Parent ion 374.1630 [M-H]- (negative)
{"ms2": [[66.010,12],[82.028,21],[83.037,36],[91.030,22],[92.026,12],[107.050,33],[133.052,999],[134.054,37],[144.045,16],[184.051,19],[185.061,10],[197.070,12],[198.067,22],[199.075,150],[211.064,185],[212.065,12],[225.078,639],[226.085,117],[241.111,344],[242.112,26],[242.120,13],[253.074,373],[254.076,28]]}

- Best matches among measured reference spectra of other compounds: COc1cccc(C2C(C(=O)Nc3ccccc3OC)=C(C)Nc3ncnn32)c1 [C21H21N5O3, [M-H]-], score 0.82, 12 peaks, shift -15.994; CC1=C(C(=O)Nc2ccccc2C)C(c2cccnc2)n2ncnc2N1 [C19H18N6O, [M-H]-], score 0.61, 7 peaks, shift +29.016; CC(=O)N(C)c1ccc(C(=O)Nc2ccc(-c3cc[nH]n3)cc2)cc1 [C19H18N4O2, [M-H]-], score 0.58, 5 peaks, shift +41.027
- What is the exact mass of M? 375.1695
- Formula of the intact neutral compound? C21H21N5O2
- RDBE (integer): 14
- What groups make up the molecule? amide, methoxy, benzene ring
- Translate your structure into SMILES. COc1ccc(C2C(C(=O)Nc3ccccc3C)=C(C)Nc3ncnn32)cc1
- Instrument: Bruker timsTOF Pro 2
- CE: 40 eV
- Collision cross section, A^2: 193.4
